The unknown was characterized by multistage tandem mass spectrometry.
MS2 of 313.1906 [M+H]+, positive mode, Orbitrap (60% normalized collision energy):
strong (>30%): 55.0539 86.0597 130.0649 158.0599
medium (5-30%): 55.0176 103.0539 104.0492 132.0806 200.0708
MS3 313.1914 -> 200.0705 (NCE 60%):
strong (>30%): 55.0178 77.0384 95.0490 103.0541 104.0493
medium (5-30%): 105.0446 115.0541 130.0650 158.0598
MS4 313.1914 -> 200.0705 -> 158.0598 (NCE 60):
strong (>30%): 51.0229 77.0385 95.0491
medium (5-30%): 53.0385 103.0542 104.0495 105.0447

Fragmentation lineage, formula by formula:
C19H25N2O2+ -(C7H15N)-> C12H10NO2+ -(C2H2O)-> C10H8NO+
Top-ranked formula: C19H24N2O2. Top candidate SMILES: O=C(CCc1conc1-c1ccccc1)NCC1CCCCC1. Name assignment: N-(CYCLOHEXYLMETHYL)-3-(3-PHENYL-1,2-OXAZOL-4-YL)PROPANAMIDE.
